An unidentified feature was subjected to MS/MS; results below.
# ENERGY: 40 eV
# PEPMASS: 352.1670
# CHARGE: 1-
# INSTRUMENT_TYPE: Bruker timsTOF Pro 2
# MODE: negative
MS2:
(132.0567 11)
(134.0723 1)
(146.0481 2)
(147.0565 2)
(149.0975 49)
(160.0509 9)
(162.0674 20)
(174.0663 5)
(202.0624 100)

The [M-H]- assignment implies a neutral mass of 352.1670 + 1.0073 = 353.1743 Da.
Formula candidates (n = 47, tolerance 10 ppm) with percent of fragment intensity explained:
C20H23N3O3 +0.9 ppm, 100%
C13H23N9OS -1.0 ppm, 100%
C16H19N9O +8.6 ppm, 100%
The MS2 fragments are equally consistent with C20H23N3O3 and with C16H19N9O; C20H23N3O3 is the formula (+0.9 ppm, RDBE 11).
Fragment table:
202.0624 C10H8N3O2-, loss of C10H14O
162.0674 C8H8N3O-, loss of C12H14O2
160.0509 C8H6N3O-, loss of C12H16O2
149.0975 C10H13O-, loss of C10H9N3O2
132.0567 C7H6N3-, loss of C13H16O3
Parts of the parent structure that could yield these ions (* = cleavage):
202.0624 *CC(=O)N1CC(=O)Nc2c(C)ccnc21
162.0674 *N1CC(=O)Nc2c(C)ccnc21
160.0509 *N1CC(=O)Nc2c(C)ccnc21
149.0975 *Oc1ccccc1C(C)(C)C
It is 4-[2-(2-tert-butylphenoxy)acetyl]-8-methyl-1H,2H,3H,4H-pyrido[2,3-b]pyrazin-2-one, C20H23N3O3; SMILES string Cc1ccnc2c1NC(=O)CN2C(=O)COc1ccccc1C(C)(C)C.
